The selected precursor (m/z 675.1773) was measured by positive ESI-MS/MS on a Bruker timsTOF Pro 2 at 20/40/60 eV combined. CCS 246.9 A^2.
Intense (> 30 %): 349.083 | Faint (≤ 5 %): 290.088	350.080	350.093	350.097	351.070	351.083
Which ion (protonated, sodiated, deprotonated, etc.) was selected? [2M+Na]+
Monoisotopic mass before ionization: 326.0936
So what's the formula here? C14H18N2O5S
MS2 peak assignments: 349.083 C14H18N2NaO5S+
